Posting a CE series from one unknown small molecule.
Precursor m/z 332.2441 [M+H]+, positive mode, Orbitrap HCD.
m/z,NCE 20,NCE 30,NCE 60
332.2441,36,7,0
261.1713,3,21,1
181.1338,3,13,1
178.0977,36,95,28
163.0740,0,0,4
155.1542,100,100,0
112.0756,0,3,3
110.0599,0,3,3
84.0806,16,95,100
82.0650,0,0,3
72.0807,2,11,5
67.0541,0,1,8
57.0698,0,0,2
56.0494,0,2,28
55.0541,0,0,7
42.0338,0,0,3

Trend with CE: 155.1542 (C9H19N2+) dominant early, 84.0806 (C5H10N+) dominant late.
- Top-ranked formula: C18H29N5O
- Translate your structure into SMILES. CC(C)(C)c1ncc(NC(=O)N2CCCC(N3CCCC3)C2)cn1
